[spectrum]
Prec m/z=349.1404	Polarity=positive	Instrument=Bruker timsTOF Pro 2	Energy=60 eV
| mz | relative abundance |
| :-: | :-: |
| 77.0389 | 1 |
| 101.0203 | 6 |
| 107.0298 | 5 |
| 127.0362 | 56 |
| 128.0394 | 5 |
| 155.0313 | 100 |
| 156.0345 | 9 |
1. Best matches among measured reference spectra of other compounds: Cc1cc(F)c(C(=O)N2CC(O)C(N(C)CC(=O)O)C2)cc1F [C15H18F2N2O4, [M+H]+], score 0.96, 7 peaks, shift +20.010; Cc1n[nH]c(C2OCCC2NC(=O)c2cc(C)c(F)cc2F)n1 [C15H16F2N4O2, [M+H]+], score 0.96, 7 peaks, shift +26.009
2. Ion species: [M+H]+
3. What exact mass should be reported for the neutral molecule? 348.1319
4. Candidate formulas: C15H22F2N2O3S (+3.5 ppm), C13H24F4N2S2 (+4.1 ppm), C18H18F6 (+5.3 ppm), C16H23F2O4P (+8.4 ppm); 82 CHNOPSFCl formulas within 10 ppm
5. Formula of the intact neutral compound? C15H22F2N2O3S
6. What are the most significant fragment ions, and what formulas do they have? 155.0313 C8H5F2O+, 127.0362 C7H5F2+
7. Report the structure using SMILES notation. Cc1cc(C(=O)NCCCN(C(C)C)S(C)(=O)=O)c(F)cc1F
